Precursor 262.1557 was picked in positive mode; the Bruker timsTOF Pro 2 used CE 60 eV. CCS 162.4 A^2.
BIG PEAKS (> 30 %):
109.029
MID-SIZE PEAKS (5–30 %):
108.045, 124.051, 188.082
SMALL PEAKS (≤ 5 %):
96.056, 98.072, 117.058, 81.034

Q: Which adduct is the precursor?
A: [M+H]+
Q: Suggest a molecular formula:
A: C14H19N3O2
Q: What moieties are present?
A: amide; furan; pyrazole
Q: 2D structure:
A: CCC(C)n1nc(NC(=O)c2ccoc2C)cc1C
